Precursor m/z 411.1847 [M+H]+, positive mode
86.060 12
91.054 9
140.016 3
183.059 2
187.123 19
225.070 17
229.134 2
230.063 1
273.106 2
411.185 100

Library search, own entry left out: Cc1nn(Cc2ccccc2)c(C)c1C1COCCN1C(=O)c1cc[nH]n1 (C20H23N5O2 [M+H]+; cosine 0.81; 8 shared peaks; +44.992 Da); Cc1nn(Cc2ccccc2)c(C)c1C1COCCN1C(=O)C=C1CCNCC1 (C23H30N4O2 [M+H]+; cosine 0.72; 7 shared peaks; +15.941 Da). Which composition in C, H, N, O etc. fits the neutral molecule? C22H26N4O2S. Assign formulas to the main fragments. 187.123 C12H15N2+; 91.054 C7H7+; 86.060 C4H8NO+. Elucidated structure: Cc1nn(Cc2ccccc2)c(C)c1C1COCCN1C(=O)CCc1cncs1. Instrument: Orbitrap ID-X. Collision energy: NCE 20%.
